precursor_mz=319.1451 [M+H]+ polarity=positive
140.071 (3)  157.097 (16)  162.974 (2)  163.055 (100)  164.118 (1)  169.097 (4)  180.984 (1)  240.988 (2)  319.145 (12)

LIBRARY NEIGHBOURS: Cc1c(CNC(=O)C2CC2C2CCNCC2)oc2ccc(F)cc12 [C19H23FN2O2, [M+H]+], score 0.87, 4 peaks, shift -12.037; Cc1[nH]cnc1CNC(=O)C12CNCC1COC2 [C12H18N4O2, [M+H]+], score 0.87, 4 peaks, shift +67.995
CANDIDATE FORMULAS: C14H24Cl2N4 (+0.1 ppm), C17H19FN2O3 (-0.5 ppm), C13H18N8S (+1.0 ppm), C12H22F4N2OS (-3.4 ppm); 22 CHNOPSFCl formulas within 5 ppm
FORMULA: C17H19FN2O3
FRAGMENTS: 169.097 C8H13N2O2+, 163.055 C10H8FO+, 157.097 C7H13N2O2+
GROUPS: amide, lactam, benzene ring, furan, aryl fluoride
SMILES: Cc1c(CNC(=O)C2CCN(C)C(=O)C2)oc2ccc(F)cc12
INSTRUMENT: Orbitrap ID-X
COLLISION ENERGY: NCE 15%
